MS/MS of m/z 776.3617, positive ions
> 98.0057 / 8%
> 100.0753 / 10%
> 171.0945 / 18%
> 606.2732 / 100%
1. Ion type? [M+H]+
2. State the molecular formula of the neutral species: C40H53N7O5S2
3. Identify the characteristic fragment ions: 100.0753 = methylene-morpholinium
4. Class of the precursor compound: Carboxylic acids and derivatives / Amino acids, peptides, and analogues
5. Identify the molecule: Cobicistat
6. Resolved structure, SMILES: CC(C)c1nc(CN(C)C(=O)NC(CCN2CCOCC2)C(=O)NC(CCC(Cc2ccccc2)NC(=O)OCc2cncs2)Cc2ccccc2)cs1
7. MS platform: Orbitrap ID-X
8. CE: NCE 20
